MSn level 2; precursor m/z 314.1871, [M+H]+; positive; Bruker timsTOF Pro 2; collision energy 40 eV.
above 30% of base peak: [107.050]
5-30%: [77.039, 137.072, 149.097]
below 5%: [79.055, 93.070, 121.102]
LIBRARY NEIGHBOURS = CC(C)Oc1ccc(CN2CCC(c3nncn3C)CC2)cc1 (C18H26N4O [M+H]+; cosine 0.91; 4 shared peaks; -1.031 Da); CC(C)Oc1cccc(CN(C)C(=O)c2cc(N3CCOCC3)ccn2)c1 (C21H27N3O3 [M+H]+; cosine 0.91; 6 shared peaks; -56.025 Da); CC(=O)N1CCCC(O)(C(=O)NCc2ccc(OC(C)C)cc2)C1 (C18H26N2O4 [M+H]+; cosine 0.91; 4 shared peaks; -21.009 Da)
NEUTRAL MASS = 313.1790
CANDIDATE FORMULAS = C18H23N3O2 (+2.5 ppm), C13H24ClN7 (+5.3 ppm), C11H20FN9O (+7.5 ppm), C15H27N3O2S (-8.2 ppm); 25 CHNOPSFCl formulas within 10 ppm
FORMULA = C18H23N3O2
DIAGNOSTIC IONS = 77.039 = phenyl
SMILES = c1(Cn2cnc3c(c2=O)CCNCC3)cccc(OC(C)C)c1
